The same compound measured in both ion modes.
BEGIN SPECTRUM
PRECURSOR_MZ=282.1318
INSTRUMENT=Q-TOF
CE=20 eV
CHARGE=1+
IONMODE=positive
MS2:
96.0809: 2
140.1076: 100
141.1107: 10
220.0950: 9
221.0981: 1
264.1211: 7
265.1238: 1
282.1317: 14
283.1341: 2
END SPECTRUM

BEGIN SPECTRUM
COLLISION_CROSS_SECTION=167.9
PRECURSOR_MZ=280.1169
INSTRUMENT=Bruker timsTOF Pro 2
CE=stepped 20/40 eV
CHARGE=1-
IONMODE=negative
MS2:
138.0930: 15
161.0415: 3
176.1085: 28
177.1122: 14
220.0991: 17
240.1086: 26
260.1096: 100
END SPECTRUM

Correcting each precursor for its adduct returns 281.1245 from 282.1318 as [M+H]+; 281.1242 from 280.1169 as [M-H]-.
{"formula": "C12H18F3NO3", "fragments": "from the [M-H]- precursor, 240.1086 C12H15FNO3-, 220.0991 C12H14NO3-, 138.0930 C8H12NO-", "smiles": "CC(C(=O)N1CCCC(CCC(=O)O)C1)C(F)(F)F"}
